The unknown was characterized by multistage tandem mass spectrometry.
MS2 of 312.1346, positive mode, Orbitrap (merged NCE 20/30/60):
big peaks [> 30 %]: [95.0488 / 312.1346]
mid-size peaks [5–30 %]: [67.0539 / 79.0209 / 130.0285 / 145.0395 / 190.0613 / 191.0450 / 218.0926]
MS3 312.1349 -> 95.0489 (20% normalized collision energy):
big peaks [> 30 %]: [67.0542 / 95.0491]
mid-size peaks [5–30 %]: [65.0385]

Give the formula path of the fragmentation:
C17H18N3O3+ -(C11H11N3O2)-> C6H7O+
Adduct	[M+H]+
Formula	C17H17N3O3
Smiles	CCn1nc(C(=O)NC(C)c2ccco2)c2ccccc2c1=O
